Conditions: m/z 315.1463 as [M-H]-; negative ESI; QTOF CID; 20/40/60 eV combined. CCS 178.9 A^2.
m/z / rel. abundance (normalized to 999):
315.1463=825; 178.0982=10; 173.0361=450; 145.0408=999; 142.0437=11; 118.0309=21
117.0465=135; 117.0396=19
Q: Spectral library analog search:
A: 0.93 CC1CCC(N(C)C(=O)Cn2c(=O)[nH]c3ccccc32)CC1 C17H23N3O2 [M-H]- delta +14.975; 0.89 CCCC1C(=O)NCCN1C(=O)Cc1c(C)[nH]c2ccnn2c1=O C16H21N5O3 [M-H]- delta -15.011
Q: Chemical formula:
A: C16H20N4O3
Q: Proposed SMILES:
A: CN(C)C(=O)C1CCCN1C(=O)Cn1c(=O)[nH]c2ccccc21
